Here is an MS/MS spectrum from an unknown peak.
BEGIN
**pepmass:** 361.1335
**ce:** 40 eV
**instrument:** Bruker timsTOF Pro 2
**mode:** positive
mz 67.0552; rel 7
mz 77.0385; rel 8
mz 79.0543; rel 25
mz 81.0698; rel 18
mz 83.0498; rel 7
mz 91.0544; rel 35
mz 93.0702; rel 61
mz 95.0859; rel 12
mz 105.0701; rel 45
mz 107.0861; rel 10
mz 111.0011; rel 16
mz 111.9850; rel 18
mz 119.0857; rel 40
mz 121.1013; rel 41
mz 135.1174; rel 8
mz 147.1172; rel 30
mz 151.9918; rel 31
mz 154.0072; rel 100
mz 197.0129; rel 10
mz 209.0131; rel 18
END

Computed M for [M+H]+: 361.1335 - 1.0073 = 360.1262
Exam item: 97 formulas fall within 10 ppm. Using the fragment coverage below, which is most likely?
C14H21FN4O4S -1.5 ppm, 100%
C17H20N4O3S +1.7 ppm, 100%
C15H25N2O4PS -2.9 ppm, 100%
C12H21ClN8OS +4.1 ppm, 100%
Rather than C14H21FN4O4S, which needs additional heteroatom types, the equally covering C17H20N4O3S is selected (+1.7 ppm, RDBE 10).
Subformula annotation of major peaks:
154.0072 C5H4N3OS+, loss of C12H17NO2
151.9918 C5H2N3OS+, loss of C12H19NO2
121.1013 C9H13+, loss of C8H8N4O3S
119.0857 C9H11+, loss of C8H10N4O3S
105.0701 C8H9+, loss of C9H12N4O3S
93.0702 C7H9+, loss of C10H12N4O3S
91.0544 C7H7+, loss of C10H14N4O3S
Suggested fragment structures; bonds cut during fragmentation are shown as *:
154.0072 *c1nnc(-c2cscn2)o1
151.9918 *c1nnc(-c2cscn2)o1
The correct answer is 1-(oxan-4-yl)-2-[5-(1,3-thiazol-4-yl)-1,3,4-oxadiazole-2-carbonyl]-2-azaspiro[3.3]heptane, C17H20N4O3S, SMILES O=C(c1nnc(-c2cscn2)o1)N1CC2(CCC2)C1C1CCOCC1.
